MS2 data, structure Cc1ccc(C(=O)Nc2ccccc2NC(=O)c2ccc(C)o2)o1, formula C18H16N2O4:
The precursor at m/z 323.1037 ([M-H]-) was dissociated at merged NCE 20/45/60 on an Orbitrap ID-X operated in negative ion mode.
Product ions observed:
(323.1028,100) <C18H15N2O4-> / (81.0342,44) <C5H5O-> / (241.0617,39) <C13H9N2O3-> / (197.0719,35) <C12H9N2O-> / (155.0609,13) <C10H7N2-> / (133.0404,13) <C7H5N2O-> / (107.0137,5) <C6H3O2-> / (41.0028,4)
